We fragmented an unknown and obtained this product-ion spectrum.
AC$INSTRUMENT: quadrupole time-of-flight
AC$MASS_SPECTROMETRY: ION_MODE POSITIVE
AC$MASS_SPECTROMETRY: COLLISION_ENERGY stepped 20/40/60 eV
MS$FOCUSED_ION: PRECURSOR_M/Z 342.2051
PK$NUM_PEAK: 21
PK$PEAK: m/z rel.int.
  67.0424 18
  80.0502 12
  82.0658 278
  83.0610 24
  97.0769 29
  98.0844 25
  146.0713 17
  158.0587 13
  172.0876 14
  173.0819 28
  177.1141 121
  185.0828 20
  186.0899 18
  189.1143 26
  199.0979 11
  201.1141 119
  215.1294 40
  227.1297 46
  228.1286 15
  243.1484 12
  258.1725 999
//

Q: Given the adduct [M+H]+, what is the neutral mass? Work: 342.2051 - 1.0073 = 341.1978 Da.
Entry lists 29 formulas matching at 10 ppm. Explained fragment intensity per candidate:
C15H28N5O2P -0.7 ppm, 85%
C14H24FN7O2 +0.8 ppm, 93%
C17H23N7O +4.1 ppm, 99%
C18H28FNO4 -7.1 ppm, 93%
C14H29F2N3O2S +8.7 ppm, 86%
Formula C17H23N7O matches the most product ion signal (+4.1 ppm, 10 rings plus double bonds).
Given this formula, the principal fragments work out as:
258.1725 C14H20N5+, loss of C3H4N2O
227.1297 C13H15N4+, loss of C4H9N3O
215.1294 C12H15N4+, loss of C5H9N3O
201.1141 C11H13N4+, loss of C6H11N3O
177.1141 C9H13N4+, loss of C8H11N3O
82.0658 C5H8N+, loss of C12H16N6O
Annotation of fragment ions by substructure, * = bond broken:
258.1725 *C1CN(c2nnc(CC)c(CC)c2C#N)CCN1C
215.1294 *CCN(C*)c1nnc(CC)c(CC)c1C#N
177.1141 *N(*)c1nnc(CC)c(CC)c1C#N
The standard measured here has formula C17H23N7O and structure c1(CC)nnc(N2CCN(C)C(c3nc(C)no3)C2)c(C#N)c1CC.
